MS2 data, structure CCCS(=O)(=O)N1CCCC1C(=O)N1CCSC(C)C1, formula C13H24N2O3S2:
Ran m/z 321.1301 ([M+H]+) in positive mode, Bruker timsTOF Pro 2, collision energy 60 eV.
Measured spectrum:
68.0498 : 3
70.0659 : 100
76.0219 : 9
100.0186 : 4
101.0419 : 3
112.1131 : 5
118.0693 : 17
176.0740 : 3
